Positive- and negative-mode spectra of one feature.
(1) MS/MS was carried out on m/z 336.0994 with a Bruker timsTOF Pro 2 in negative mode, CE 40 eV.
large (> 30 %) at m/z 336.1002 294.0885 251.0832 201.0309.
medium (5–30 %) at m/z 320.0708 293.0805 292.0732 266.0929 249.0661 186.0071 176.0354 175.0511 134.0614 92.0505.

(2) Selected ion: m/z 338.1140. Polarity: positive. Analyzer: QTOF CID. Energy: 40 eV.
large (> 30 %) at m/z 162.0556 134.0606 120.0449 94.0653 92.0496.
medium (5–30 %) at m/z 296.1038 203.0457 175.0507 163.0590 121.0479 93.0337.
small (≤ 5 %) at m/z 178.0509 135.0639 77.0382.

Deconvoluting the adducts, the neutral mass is 337.1067 from 336.0994 as [M-H]-; 337.1067 from 338.1140 as [M+H]+.
{"formula": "C18H15N3O4", "fragments": "from the [M-H]- precursor, 294.0885 C16H12N3O3-, 251.0832 C15H11N2O2-, 201.0309 C10H5N2O3-, 175.0511 C9H7N2O2-, 134.0614 C8H8NO-", "smiles": "CC(=O)Nc1cccc(C(=O)Nc2ccc3c(c2)C(=O)N(C)C3=O)c1"}
